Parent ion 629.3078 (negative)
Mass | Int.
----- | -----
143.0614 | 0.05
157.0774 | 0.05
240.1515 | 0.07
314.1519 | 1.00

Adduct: [2M-H]-
Formula: C17H21N3O3
Rdbe: 9
Smiles: N#Cc1cccc(CN2CCN(C3(C(=O)O)CCOC3)CC2)c1
Name: 3-{4-[(3-cyanophenyl)methyl]piperazin-1-yl}oxolane-3-carboxylic acid
Instrument: Bruker timsTOF Pro 2
Collision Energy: stepped 20/40/60 eV
Ccs: 253.3
